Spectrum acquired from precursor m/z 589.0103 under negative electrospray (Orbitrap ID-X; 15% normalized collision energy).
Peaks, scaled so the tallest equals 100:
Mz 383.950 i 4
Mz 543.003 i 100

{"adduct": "[M+HCOO]-", "formula": "C18H18ClIN6O4", "smiles": "CNC(=O)C1OC(n2cnc3c(NCc4cccc(I)c4)nc(Cl)nc32)C(O)C1O", "name": "2-Cl-IB-Meca"}
